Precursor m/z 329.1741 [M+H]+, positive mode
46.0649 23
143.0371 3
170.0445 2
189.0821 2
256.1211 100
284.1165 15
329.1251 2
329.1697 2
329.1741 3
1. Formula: C15H25ClN4O2
2. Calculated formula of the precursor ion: C15H26ClN4O2+
3. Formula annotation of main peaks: 284.1165 C13H19ClN3O2+; 256.1211 C12H19ClN3O+; 143.0371 C6H8ClN2+; 46.0649 C2H8N+
4. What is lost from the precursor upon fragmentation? C2H7N (dimethylamine or ethylamine) to 284.1165
5. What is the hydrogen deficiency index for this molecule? 5
6. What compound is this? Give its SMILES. Cc1nn(CC(=O)NC(CC(C)C)C(=O)N(C)C)c(C)c1Cl
7. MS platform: Orbitrap ID-X
8. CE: NCE 20%
